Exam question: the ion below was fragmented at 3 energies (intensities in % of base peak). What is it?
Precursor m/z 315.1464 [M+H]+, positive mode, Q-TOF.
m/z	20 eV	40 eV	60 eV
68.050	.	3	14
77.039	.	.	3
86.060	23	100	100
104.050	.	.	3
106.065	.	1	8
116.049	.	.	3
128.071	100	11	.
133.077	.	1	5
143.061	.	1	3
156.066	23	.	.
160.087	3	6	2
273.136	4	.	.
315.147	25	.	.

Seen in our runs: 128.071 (C6H10NO2+) tops the low-energy scan, 86.060 (C4H8NO+) tops the high-energy scan.
{"fragments": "156.066 C7H10NO3+, 128.071 C6H10NO2+, 86.060 C4H8NO+, 68.050 C4H6N+", "formula": "C16H18N4O3", "smiles": "CC(=O)N1CC(O)CC1C(=O)Nc1cnn(-c2ccccc2)c1"}
